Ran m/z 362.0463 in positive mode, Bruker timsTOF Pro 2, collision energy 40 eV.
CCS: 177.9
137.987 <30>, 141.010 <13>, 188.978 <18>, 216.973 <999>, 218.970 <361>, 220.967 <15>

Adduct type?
[M+H]+
Which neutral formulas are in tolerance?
C14H16ClNO6S (+0.9 ppm), C12H13ClFN5O3S (-5.9 ppm), C9H16FN3O7S2 (-6.5 ppm), C7H16ClF3N3O6P (-7.5 ppm); 141 CHNOPSFCl formulas within 10 ppm
Empirical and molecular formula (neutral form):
C14H16ClNO6S
Identify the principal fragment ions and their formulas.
216.973 C8H6ClO3S+
Which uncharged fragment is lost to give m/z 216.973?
C6H11NO3
Tentative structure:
CS(=O)(=O)c1ccc(Cl)c(C(=O)N2CCOC(CC(=O)O)C2)c1
